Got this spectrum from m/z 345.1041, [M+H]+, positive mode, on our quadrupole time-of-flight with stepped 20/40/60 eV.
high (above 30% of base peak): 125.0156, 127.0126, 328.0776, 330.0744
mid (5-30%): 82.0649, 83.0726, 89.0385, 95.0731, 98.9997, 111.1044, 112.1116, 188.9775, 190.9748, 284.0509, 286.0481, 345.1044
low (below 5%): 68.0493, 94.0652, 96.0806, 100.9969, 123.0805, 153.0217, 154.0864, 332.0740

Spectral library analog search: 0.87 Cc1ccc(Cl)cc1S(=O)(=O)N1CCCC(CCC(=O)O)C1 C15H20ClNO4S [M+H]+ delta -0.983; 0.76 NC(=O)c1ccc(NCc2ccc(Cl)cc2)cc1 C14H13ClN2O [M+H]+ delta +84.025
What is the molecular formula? C15H21ClN2O3S
Is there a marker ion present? 125.0156 = chlorobenzyl
Compound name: 2-[1-(4-chloro-2-methylbenzenesulfonyl)azepan-4-yl]acetamide
Proposed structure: Cc1cc(Cl)ccc1S(=O)(=O)N1CCCC(CC(N)=O)CC1
